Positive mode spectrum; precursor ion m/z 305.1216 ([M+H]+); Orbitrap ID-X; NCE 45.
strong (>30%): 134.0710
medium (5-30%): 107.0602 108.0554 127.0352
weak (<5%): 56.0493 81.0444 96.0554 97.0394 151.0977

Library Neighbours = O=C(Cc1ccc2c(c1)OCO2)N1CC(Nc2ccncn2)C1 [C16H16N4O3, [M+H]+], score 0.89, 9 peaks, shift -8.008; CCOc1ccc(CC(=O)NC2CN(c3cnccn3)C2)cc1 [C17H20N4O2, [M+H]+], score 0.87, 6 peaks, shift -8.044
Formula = C15H14F2N4O
Fragments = 134.0710 C7H8N3+, 108.0554 C5H6N3+, 107.0602 C6H7N2+
Groups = amide; benzene ring; aryl fluoride
Smiles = O=C(Cc1ccc(F)cc1F)NC1CN(c2cnccn2)C1
